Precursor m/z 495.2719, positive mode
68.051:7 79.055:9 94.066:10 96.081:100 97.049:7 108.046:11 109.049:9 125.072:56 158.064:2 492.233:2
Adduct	[2M+H]+
Neutral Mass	247.1321
Formula	C13H17N3O2
Fragments	125.072 C6H9N2O+; 108.046 C6H6NO+; 96.081 C6H10N+
Rdbe	7
Name	rac-(1R,5R)-N-[(5-hydroxypyridin-3-yl)methyl]-3-azabicyclo[3.2.0]heptane-1-carboxamide
Smiles	C1NCC2(C(=O)NCc3cncc(O)c3)CCC12
Instrument	Bruker timsTOF Pro 2
Collision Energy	60 eV
Ccs	228.9
